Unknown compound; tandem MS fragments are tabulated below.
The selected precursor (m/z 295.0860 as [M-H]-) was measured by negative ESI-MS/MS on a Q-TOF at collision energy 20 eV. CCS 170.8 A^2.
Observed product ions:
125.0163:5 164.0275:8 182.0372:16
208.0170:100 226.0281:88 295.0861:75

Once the [M-H]- adduct is accounted for, M = 295.0860 + 1.0073 = 296.0933 Da.
Formula: C14H17ClN2O3, +1.7 ppm, RDBE 7 (one of 42 candidates at 10 ppm).
Breaking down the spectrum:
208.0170 C10H7ClNO2-, loss of morpholine (C4H9NO)
182.0372 C9H9ClNO-, loss of C5H7NO2
164.0275 C9H7ClN-, loss of C5H9NO3
125.0163 C7H6Cl-, loss of C7H10N2O3
Fragment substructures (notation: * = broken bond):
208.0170 *C(=O)CNC(=O)c1ccc(Cl)c(C)c1
182.0372 *CNC(=O)c1ccc(Cl)c(C)c1
125.0163 *c1ccc(Cl)c(C)c1
The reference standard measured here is 4-chloro-3-methyl-N-[2-(morpholin-4-yl)-2-oxoethyl]benzamide, C14H17ClN2O3, O=C(CNC(=O)c1ccc(Cl)c(C)c1)N1CCOCC1.
